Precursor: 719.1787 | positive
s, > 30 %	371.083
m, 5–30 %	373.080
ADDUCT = [2M+Na]+
FORMULA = C17H17FN2O3S
PRECURSOR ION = C34H34F2N4NaO6S2+
INSTRUMENT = Bruker timsTOF Pro 2
COLLISION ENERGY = 20 eV
CCS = 254.2
